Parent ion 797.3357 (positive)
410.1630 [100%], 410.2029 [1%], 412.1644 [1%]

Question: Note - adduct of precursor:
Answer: [2M+Na]+
Question: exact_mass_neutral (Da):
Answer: 387.1729
Question: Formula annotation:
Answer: C19H25N5O2S
Question: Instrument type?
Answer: Bruker timsTOF Pro 2
Question: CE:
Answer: 20 eV
Question: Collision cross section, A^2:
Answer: 282.7
